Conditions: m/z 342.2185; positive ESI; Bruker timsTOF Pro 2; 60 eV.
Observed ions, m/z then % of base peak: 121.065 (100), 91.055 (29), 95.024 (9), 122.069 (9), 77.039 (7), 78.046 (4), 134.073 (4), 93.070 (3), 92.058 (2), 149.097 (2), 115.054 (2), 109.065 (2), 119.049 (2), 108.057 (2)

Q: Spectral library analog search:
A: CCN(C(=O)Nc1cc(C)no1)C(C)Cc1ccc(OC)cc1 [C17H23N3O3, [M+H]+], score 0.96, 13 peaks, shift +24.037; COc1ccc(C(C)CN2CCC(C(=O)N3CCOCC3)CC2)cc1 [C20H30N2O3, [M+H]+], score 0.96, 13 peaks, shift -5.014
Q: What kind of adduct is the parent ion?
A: [M+H]+
Q: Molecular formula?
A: C20H27N3O2
Q: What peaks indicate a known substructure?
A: 121.065 = methoxybenzyl; 91.055 = benzyl/tropylium; 77.039 = phenyl
Q: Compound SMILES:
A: COc1ccc(CC(C)N(C)C(=O)c2ccnn2C2CCCC2)cc1
